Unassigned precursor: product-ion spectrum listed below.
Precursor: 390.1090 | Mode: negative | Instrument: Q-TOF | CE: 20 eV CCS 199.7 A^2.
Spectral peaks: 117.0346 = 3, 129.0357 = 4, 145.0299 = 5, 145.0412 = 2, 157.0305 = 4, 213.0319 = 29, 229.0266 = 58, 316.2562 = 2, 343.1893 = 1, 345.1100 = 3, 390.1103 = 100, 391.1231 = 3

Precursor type [M-H]-; M(neutral) = 390.1090 + 1.0073 = 391.1163 Da.
10 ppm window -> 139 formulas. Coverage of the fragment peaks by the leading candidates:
C11H15F2N9O5 -0.4 ppm, 95%
C16H18ClN7O3 +0.8 ppm, 95%
C21H17N3O5 -1.4 ppm, 95%
Result: C21H17N3O5 (-1.4 ppm, RDBE 15). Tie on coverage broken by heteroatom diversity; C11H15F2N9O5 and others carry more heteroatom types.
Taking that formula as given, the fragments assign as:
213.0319 C11H5N2O3-, loss of C10H11NO2
157.0305 C10H5O2-, loss of C11H11N3O3
145.0299 C9H5O2-, loss of C12H11N3O3
129.0357 C9H5O-, loss of C12H11N3O4
117.0346 C8H5O-, loss of C13H11N3O4
Suggested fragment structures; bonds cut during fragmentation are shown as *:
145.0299 *c1cc2ccccc2oc1=O
117.0346 *CCOc1ccc(*)cc1
In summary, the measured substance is CCCOc1ccc(-c2nonc2NC(=O)c2cc3ccccc3oc2=O)cc1, of composition C21H17N3O5.
